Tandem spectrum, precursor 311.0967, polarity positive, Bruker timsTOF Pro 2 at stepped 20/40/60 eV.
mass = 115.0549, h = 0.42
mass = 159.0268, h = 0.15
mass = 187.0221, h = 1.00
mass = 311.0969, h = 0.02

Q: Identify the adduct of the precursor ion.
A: [M+H]+
Q: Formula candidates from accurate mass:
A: C16H14N4OS (+1.9 ppm), C11H14F4N4S (+6.1 ppm), C18H12F2N2O (-7.6 ppm), C7H17F3N4O4S (-9.1 ppm); 60 CHNOPSFCl formulas within 10 ppm
Q: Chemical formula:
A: C16H14N4OS
Q: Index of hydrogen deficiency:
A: 12
Q: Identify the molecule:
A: 1-[1-(3-phenylthiophene-2-carbonyl)azetidin-3-yl]-1H-1,2,3-triazole
Q: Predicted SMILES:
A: O=C(c1sccc1-c1ccccc1)N1CC(n2ccnn2)C1
